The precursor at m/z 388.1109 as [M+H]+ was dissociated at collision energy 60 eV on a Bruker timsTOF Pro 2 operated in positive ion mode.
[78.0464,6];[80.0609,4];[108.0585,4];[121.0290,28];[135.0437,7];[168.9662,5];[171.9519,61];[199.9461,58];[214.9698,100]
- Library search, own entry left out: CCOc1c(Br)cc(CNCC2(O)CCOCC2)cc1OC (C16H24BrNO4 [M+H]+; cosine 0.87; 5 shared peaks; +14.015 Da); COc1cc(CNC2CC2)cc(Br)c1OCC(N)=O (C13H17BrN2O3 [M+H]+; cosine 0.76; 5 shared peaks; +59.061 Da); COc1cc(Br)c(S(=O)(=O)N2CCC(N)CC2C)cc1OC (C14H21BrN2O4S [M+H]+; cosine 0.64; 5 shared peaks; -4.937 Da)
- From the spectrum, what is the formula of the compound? C17H26BrNO4
- Assigned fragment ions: 214.9698 C8H8BrO2+; 199.9461 C7H5BrO2+; 171.9519 C6H5BrO+; 168.9662 C7H6Br+; 108.0585 C7H8O+; 80.0609 C6H8+; 78.0464 C6H6+
- Elucidated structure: CCCOc1c(Br)cc(CNCC2(O)CCOCC2)cc1OC
